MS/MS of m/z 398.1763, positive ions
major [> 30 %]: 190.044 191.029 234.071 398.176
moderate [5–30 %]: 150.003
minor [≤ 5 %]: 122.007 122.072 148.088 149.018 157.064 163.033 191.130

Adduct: [M+H]+
Formula: C19H23N7OS
Precursor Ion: C19H24N7OS+
Smiles: c1ccsc1-c1nn(C)cc1C(=O)NCCN1CCN(c2ncccn2)CC1
Instrument: Bruker timsTOF Pro 2
Collision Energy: stepped 20/40/60 eV
Ccs: 201.2
